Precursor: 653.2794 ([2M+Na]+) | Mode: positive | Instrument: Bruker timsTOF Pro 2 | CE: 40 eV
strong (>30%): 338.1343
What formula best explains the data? C16H20F3NO2
